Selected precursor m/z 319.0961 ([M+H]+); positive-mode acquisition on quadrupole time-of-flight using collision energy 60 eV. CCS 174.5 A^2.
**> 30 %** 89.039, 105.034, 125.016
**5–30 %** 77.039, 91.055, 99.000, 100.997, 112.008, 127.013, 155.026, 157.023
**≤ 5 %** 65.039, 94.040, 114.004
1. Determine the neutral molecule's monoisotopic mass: 318.0884
2. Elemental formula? C15H15ClN4O2
3. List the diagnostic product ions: 125.016 = chlorobenzyl; 91.055 = benzyl/tropylium; 77.039 = phenyl
4. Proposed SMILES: CCn1ncc2c(=O)n(Cc3cccc(OC)c3Cl)cnc21
